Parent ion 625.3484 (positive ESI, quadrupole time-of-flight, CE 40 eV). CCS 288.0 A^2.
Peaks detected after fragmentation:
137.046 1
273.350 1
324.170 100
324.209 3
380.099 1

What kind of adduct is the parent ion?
[2M+Na]+
Empirical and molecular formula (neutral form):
C17H23N3O2
Proposed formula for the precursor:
C34H46N6NaO4+
